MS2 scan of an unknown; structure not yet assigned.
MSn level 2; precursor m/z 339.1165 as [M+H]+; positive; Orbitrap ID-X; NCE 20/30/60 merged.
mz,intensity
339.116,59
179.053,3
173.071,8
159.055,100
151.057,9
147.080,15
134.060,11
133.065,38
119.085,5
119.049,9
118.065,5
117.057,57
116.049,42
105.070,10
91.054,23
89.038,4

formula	C19H18N2O2S
smiles	Cc1ccc(C)c(C(=O)CSc2nnc(-c3ccccc3C)o2)c1
